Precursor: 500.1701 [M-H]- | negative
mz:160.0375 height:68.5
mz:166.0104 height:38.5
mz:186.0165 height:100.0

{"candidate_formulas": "C28H22F3N5O (-0.5 ppm), C12H30F3N9O5S2 (+2.1 ppm), C25H23N7O5 (+2.6 ppm); 158 CHNOPSFCl formulas within 5 ppm", "formula": "C28H22F3N5O", "precursor_ion": "C28H21F3N5O-", "smiles": "Cc1ccc(C(=O)Nc2cccc(C(F)(F)F)c2)cc1-c1ccc2c(-c3cnn(C4CC4)c3)n[nH]c2c1", "name": "FGFR1/DDR2 inhibitor 1", "instrument": "Orbitrap ID-X", "collision_energy": "NCE 60%"}
